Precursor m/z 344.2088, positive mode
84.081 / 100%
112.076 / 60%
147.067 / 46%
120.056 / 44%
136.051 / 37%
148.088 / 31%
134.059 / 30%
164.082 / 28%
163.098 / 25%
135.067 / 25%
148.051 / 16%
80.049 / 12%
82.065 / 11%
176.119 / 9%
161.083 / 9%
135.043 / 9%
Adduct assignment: [M+H]+. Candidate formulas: C10H27ClFN9O (+1.2 ppm), C18H25N5O2 (+2.0 ppm), C18H33NOS2 (+3.4 ppm), C11H30N5O5P (+8.9 ppm); 29 CHNOPSFCl formulas within 10 ppm. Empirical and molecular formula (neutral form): C18H25N5O2. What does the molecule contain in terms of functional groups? amide; pyridine; piperidine. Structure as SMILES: CCN(CC)c1ccc(-c2noc(C3CCCN(C(C)=O)C3)n2)cn1. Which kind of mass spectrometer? Bruker timsTOF Pro 2. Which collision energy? 60 eV. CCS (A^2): 189.9.
